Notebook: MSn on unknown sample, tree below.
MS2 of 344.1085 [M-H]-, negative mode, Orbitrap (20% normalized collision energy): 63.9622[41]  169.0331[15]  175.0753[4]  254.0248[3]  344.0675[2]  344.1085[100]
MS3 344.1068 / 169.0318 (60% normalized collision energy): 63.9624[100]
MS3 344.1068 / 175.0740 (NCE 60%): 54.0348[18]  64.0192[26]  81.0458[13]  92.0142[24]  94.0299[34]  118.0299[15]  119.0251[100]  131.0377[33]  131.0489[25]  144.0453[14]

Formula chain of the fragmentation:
C17H18N3O3S-, minus C9H9N3O gives C8H9O2S-
C17H18N3O3S-, minus C8H9O2S gives C9H9N3O-
Question: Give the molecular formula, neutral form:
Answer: C17H19N3O3S
Question: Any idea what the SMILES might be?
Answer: Cc1cccc(CS(=O)(=O)NCc2ccc(-c3ccnn3C)o2)c1
